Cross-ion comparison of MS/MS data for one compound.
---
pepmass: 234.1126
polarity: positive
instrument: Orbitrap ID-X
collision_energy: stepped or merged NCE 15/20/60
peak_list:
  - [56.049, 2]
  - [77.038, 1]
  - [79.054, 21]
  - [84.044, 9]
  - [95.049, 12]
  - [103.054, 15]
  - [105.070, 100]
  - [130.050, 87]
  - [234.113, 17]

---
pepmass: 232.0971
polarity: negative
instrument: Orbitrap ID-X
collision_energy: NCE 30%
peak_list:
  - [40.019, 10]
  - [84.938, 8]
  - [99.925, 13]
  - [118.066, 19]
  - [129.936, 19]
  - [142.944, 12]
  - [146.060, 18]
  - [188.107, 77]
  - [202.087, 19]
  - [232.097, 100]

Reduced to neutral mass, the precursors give 233.1053 from 234.1126 as [M+H]+, 233.1044 from 232.0971 as [M-H]-.
formula	C13H15NO3
fragments	from the [M-H]- precursor, 202.087 C12H12NO2-, 188.107 C12H14NO-, 146.060 C9H8NO-, 118.066 C8H8N-, 40.019 C2H2N-
smiles	c1cccc(C(C)N2CC(C(=O)O)CC2=O)c1
name	5-oxo-1-(1-phenylethyl)pyrrolidine-3-carboxylic acid
